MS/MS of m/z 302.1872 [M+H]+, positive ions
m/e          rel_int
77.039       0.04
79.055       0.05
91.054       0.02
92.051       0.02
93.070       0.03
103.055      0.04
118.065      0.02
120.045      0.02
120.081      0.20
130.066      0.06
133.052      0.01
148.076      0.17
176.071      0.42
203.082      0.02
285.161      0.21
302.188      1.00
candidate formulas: C17H23N3O2 (+3.0 ppm), C11H25F2N3O4 (-4.6 ppm), C10H20FN9O (+8.1 ppm); 16 CHNOPSFCl formulas within 10 ppm
formula: C17H23N3O2
neutral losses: H3N (ammonia) to 285.161
smiles: NC12CCCC1CN(C(=O)c1cc(=O)[nH]c3c1CCCC3)C2
instrument: Bruker timsTOF Pro 2
collision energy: stepped 20/40/60 eV
ccs: 176.9
